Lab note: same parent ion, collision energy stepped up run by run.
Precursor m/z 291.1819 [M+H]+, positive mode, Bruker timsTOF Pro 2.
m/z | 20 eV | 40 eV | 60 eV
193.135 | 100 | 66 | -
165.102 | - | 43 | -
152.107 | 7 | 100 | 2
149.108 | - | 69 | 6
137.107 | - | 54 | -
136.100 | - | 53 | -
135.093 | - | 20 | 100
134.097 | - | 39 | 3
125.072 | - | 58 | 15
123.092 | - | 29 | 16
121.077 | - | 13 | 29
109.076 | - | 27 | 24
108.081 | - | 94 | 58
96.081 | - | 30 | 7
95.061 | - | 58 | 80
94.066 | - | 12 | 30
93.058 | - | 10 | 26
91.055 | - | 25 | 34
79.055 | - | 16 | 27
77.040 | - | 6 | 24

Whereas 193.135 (C11H17N2O+) is the most intense fragment under gentle conditions, 135.093 (C8H11N2+) prevails under harsh ones.
{"fragments": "193.135 C11H17N2O+, 165.102 C9H13N2O+, 149.108 C9H13N2+, 137.107 C8H13N2+, 136.100 C8H12N2+, 135.093 C8H11N2+, 134.097 C9H12N+, 125.072 C6H9N2O+", "formula": "C15H22N4O2", "smiles": "CC(NCc1ccon1)c1cc(C2CCOCC2)nn1C", "name": "{1-[1-methyl-3-(oxan-4-yl)-1H-pyrazol-5-yl]ethyl}[(1,2-oxazol-3-yl)methyl]amine"}
